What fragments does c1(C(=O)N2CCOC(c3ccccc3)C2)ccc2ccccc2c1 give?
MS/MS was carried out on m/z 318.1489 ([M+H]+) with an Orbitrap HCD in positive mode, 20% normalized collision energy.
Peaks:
# low [0-5%]
146.0962 [C10H12N+], 72.0442 [C3H6NO+]
# mid [5-30%]
300.1383 [C21H18NO+], 231.1169, 199.0752 [C13H11O2+], 153.0697
# high [30-100%]
318.1486 [C21H20NO2+], 155.0489 [C11H7O+]
